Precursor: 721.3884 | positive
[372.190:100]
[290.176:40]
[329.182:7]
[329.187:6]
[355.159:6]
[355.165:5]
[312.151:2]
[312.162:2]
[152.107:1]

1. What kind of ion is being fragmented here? [2M+Na]+
2. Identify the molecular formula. C18H27N3O4
3. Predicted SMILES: CCOc1ccccc1OC1CCN(CCCC(=O)NC(N)=O)CC1
4. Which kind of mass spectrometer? Bruker timsTOF Pro 2
5. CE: 20/40/60 eV combined
6. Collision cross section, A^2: 254.8
